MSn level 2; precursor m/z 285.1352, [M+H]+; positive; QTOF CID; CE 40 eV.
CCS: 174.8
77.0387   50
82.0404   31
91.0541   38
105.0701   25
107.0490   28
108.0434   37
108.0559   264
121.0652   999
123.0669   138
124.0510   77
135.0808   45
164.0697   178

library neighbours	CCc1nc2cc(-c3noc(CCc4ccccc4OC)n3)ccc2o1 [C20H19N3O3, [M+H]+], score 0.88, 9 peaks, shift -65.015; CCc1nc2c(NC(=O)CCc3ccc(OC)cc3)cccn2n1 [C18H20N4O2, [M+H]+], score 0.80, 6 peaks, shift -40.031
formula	C15H16N4O2
precursor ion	C15H17N4O2+
rdbe	10
groups	methoxy, benzene ring, pyrazole
smiles	COc1ccc(CCc2nc(-c3cnn(C)c3)no2)cc1
name	5-[2-(4-methoxyphenyl)ethyl]-3-(1-methyl-1H-pyrazol-4-yl)-1,2,4-oxadiazole
